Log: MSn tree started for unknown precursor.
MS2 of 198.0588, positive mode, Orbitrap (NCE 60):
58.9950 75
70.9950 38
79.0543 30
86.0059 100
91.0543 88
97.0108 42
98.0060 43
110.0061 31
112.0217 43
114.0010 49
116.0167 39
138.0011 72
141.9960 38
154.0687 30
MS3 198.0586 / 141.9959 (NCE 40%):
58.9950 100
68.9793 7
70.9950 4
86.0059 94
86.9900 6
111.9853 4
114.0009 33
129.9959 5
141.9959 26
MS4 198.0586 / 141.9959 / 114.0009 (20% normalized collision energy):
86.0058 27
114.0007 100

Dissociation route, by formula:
C9H12NO2S+, minus C4H8 gives C5H4NO2S+, minus CO gives C4H4NOS+
- Precursor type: [M+H]+
- Empirical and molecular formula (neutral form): C9H11NO2S
- Structure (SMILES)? O=C(O)c1scnc1C1CCCC1
